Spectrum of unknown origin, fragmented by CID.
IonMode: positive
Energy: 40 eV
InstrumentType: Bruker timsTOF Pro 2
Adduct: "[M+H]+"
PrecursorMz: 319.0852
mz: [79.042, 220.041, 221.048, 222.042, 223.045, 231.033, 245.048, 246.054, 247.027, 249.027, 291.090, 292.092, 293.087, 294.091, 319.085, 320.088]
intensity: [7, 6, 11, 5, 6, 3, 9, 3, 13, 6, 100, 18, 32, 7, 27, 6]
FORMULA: C16H15ClN2O3
SMILES: O=C(Nc1ccc(Oc2ccncc2)c(Cl)c1)C1CCCO1
NAME: (2S)-N-[3-chloro-4-(pyridin-4-yloxy)phenyl]oxolane-2-carboxamide
